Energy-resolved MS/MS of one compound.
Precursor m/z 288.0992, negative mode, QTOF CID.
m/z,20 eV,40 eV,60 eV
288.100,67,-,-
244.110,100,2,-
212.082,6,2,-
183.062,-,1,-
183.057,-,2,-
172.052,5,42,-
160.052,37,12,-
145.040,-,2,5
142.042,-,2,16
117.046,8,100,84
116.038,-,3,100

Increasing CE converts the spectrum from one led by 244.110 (C13H14N3O2-) to one led by 116.038 (C7H4N2-).
1. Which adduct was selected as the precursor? [M-H]-
2. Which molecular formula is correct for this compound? C14H15N3O4
3. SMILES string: COC1(C(=O)O)CCN(C(=O)c2ccc3[nH]ncc3c2)C1
